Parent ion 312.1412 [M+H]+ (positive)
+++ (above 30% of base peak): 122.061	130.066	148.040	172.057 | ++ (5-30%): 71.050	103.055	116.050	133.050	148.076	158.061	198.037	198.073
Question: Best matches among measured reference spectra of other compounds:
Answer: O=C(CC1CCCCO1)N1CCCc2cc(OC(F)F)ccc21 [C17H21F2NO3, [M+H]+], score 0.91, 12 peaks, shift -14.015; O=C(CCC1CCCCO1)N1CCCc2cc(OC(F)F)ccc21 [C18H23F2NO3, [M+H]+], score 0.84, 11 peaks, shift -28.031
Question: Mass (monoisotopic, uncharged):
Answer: 311.1333
Question: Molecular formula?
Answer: C16H19F2NO3
Question: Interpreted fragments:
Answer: 198.073 C10H10F2NO+; 198.037 C9H6F2NO2+; 172.057 C8H8F2NO+; 148.076 C9H10NO+; 71.050 C4H7O+
Question: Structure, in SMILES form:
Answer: C1CCC(CC(=O)N2CCCc3cc(OC(F)F)ccc32)O1
Question: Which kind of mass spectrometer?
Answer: Bruker timsTOF Pro 2
Question: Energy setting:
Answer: 60 eV
Question: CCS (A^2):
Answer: 171.0
